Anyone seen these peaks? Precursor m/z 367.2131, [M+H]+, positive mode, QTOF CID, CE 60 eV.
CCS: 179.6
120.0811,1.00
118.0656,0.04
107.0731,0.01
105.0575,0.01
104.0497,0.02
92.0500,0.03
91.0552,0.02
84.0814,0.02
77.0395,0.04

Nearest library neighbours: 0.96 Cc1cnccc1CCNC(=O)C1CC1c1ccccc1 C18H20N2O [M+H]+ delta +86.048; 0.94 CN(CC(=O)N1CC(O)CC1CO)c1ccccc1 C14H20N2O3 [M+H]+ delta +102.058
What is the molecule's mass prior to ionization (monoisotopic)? 366.2056
Formula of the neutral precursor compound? C21H26N4O2
What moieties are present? lactam; urea; benzene ring; pyridine
Please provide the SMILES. N(CCc1ccncc1C)C(=O)N(C)C1CCCN(c2ccccc2)C1=O
Name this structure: 3-methyl-1-[2-(3-methylpyridin-4-yl)ethyl]-3-(2-oxo-1-phenylpiperidin-3-yl)urea
